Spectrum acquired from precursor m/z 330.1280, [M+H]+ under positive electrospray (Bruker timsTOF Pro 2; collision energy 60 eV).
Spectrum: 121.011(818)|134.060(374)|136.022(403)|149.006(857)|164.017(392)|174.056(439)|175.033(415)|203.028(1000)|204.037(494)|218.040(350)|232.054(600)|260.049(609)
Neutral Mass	329.1198
Precursor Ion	C17H20N3O2S+
Fragments	260.049 C12H10N3O2S+; 232.054 C11H10N3OS+; 204.037 C10H8N2OS+; 203.028 C10H7N2OS+; 175.033 C9H7N2S+
Formula	C17H19N3O2S
Rdbe	10
Groups	lactam; aniline nitrogen; benzene ring; piperidine; thiazole
Smiles	CC1CCN(c2nc(-c3ccc4c(c3)NC(=O)CO4)cs2)CC1
